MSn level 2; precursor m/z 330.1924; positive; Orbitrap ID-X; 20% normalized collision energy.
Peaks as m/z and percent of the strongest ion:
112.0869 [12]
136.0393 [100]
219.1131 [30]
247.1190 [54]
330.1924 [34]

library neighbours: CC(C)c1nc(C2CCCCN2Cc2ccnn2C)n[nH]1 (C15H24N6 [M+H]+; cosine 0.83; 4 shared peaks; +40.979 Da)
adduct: [M+H]+
formula: C17H23N5O2
precursor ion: C17H24N5O2+
smiles: CCCn1cnnc1C1CCCCN1C(=O)c1ccc(OC)nc1
